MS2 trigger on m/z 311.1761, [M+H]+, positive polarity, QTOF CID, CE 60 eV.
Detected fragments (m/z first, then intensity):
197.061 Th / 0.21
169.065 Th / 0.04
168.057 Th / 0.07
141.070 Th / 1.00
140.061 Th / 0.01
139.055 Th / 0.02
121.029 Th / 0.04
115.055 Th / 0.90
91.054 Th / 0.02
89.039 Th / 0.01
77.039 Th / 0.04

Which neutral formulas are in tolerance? C12H22N8S (0.0 ppm), C11H24ClFN6O (+1.3 ppm), C19H22N2O2 (+2.2 ppm), C18H27ClO2 (-3.7 ppm), C12H27N2O5P (+9.9 ppm); 25 CHNOPSFCl formulas within 10 ppm
From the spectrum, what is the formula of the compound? C19H22N2O2
Which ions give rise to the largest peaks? 197.061 C13H9O2+, 169.065 C12H9O+, 168.057 C12H8O+, 141.070 C11H9+, 77.039 C6H5+
Fingerprint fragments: 77.039 = phenyl
Functional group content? amide, tertiary amine, benzene ring
Name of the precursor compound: 1-methyl-4-(4-phenoxybenzoyl)-1,4-diazepane
Which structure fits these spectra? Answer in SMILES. CN1CCCN(C(=O)c2ccc(Oc3ccccc3)cc2)CC1
